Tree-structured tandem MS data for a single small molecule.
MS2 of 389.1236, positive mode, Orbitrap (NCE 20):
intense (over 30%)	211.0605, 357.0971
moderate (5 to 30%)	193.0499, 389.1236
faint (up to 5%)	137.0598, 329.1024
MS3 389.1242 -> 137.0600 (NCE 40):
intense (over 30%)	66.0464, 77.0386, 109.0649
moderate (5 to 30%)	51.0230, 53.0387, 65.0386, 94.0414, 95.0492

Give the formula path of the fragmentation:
C20H21O8+ -(C12H12O6)-> C8H9O2+
- Ionized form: [M+H]+
- Formula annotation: C20H20O8
- Ontology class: Carbonyl compounds
- Pathway/superclass/class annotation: Polyketides > Cyclic polyketides
- Exam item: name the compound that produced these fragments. 3-O-methylfunicone
- Please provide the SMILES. CC=Cc1occ(C(=O)c2c(OC)cc(OC)cc2C(=O)OC)c(=O)c1OC
- Source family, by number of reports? Trichocomaceae
